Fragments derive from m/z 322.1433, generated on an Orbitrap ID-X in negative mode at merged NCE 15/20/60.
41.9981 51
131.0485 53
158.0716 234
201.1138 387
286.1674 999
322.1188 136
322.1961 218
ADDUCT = [M+Cl]-
CANDIDATE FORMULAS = C14H25NO5 (+2.2 ppm), C15H21N5O (-2.5 ppm), C7H23ClFN9 (-3.5 ppm); 5 CHNOPSFCl formulas within 5 ppm
FORMULA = C15H21N5O
FRAGMENTS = 286.1674 C15H20N5O-, 201.1138 C11H13N4-, 158.0716 C9H8N3-
GROUPS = amide, tertiary amine, aniline nitrogen, benzene ring, piperazine, imidazole
SMILES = CN(C)CC(=O)N1CCN(c2cccc3[nH]cnc23)CC1
